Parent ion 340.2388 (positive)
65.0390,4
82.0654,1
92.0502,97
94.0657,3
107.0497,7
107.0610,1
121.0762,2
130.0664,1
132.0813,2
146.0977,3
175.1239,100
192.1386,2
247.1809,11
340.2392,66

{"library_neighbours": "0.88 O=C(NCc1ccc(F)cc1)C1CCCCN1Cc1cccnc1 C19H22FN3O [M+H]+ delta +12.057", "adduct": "[M+H]+", "candidate_formulas": "C21H29N3O (+1.4 ppm), C19H34NO2P (-3.5 ppm), C20H34ClNO (-4.0 ppm), C18H33N3OS (-8.6 ppm); 18 CHNOPSFCl formulas within 10 ppm", "formula": "C21H29N3O", "fragments": "247.1809 C15H23N2O+, 175.1239 C11H15N2+, 92.0502 C6H6N+", "diagnostic_ions": "107.0497 = hydroxybenzyl", "rdbe": "9", "smiles": "CC(CCc1ccc(O)cc1)NC1CCN(Cc2cccnc2)CC1", "instrument": "Bruker timsTOF Pro 2", "collision_energy": "stepped 20/40/60 eV", "ccs": "176.8"}
